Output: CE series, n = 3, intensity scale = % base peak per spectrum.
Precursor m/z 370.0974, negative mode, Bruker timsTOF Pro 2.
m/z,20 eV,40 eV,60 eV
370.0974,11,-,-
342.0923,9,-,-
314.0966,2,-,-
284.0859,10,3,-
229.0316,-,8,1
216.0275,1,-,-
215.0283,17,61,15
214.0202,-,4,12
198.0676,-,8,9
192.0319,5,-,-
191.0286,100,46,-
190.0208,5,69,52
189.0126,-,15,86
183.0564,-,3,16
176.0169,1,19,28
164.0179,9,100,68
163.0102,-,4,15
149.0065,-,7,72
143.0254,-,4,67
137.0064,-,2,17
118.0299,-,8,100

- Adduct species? [M-H]-
- Note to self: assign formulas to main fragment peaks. 214.0202 C9H4N5S-, 191.0286 C9H7N2OS-, 190.0208 C7H4N5S-, 189.0126 C9H5N2OS-, 176.0169 C9H6NOS-
- Proposed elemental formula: C17H17N5O3S
- Resolved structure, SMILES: CC1(Cn2cc(C(=O)Nc3nc(-c4cccc(O)c4)cs3)nn2)COC1
